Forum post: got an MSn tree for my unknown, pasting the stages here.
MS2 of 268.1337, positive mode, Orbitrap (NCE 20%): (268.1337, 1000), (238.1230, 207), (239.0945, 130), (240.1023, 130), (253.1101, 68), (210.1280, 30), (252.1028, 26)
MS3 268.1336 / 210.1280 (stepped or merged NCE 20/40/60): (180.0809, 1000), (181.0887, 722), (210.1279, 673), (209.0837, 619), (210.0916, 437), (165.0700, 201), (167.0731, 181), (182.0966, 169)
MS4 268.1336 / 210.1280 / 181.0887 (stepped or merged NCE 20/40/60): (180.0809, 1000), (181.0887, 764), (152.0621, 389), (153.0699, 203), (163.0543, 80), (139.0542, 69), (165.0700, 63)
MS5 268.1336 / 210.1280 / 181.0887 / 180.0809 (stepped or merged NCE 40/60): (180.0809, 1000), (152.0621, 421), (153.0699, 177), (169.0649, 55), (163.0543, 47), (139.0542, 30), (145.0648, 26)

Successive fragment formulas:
C17H18NO2+, minus C2H2O2 gives C15H16N+, minus C2H5 gives C13H11N+, minus H gives C13H10N+
Adduct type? [M+H]+
Formula: C17H17NO2
In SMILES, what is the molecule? CCc1cccc2c1N(C)Cc1cc3c(cc1-2)OCO3
Proposed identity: HLY78
